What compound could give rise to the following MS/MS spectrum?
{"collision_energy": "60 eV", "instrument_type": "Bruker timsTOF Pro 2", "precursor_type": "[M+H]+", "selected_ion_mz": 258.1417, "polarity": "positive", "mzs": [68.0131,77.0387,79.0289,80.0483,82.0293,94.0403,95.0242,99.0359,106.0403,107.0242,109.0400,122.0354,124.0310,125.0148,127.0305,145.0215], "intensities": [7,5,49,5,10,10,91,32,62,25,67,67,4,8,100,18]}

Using [M+H]+, the arithmetic 258.1417 - 1.0073 gives 257.1344 Da for M.
At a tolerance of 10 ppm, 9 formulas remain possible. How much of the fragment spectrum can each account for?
C14H21ClFN -0.9 ppm, 24%
C12H17F2N3O +1.8 ppm, 100%
C9H18F3N3O2 -2.7 ppm, 0%
C15H16FN3 +6.2 ppm, 52%
C12H20FN3S -6.9 ppm, 30%
m/z 95.0242: C4H3N2O+ (C12H17F2N3O); unassigned (C15H16FN3).
The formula C12H17F2N3O best accounts for the observed fragments, at +1.8 ppm and RDBE 5.
Product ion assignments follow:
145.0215 C5H3F2N2O+, loss of C7H15N
127.0305 C5H4FN2O+, loss of C7H14FN
122.0354 C5H4N3O+, loss of C7H14F2
109.0400 C5H5N2O+, loss of C7H13F2N
107.0242 C5H3N2O+, loss of C7H15F2N
106.0403 C5H4N3+, loss of C7H14F2O
99.0359 C4H4FN2+, loss of C8H14FNO
95.0242 C4H3N2O+, loss of C8H15F2N
79.0289 C4H3N2+, loss of C8H15F2NO
Fragment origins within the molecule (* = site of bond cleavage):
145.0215 *C(=O)c1c[nH]nc1C(F)F
95.0242 *C(=O)c1c[nH]nc1*
Structure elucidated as O=C(c1c[nH]nc1C(F)F)N1CCCCCCC1; its formula is C12H17F2N3O.
